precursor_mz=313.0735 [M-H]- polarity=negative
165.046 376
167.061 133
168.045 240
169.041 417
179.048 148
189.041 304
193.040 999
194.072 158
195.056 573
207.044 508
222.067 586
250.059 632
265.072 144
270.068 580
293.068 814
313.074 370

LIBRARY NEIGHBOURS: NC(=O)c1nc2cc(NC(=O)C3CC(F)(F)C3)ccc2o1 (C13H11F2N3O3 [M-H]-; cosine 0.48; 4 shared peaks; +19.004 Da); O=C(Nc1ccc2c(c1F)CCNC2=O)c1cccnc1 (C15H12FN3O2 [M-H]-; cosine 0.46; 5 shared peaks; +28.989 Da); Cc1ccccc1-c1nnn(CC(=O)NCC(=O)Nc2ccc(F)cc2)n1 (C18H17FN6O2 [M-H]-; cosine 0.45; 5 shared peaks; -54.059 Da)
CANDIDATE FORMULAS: C15H11FN4O3 (-2.4 ppm), C9H17F2N4O2PS (+9.5 ppm), C12H23ClO3S2 (+9.7 ppm); 65 CHNOPSFCl formulas within 10 ppm
FORMULA: C15H11FN4O3
FRAGMENTS: 293.068 C15H9N4O3-, 265.072 C14H9N4O2-, 189.041 C8H5N4O2-
SMILES: Cn1c(=O)[nH]c(=O)c2nc(C=Cc3ccccc3F)c(O)nc21
INSTRUMENT: Bruker timsTOF Pro 2
COLLISION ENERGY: 40 eV
CCS: 172.9
